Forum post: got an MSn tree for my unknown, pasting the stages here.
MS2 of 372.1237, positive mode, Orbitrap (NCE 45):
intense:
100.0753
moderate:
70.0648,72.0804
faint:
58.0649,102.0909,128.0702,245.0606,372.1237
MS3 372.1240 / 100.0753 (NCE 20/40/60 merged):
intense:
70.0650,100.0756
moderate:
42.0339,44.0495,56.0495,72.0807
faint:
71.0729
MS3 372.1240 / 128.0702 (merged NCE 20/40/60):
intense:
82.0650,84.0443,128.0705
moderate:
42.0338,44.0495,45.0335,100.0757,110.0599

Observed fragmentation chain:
C17H24Cl2N3O2+, minus C12H14Cl2N2O gives C5H10NO+
C17H24Cl2N3O2+, minus C11H14Cl2N2 gives C6H10NO2+
Q: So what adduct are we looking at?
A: [M+H]+
Q: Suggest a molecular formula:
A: C17H23Cl2N3O2
Q: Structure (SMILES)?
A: c1(Cl)ccc(N2CCCN(C(=O)C3CN(C)CCO3)CC2)cc1Cl
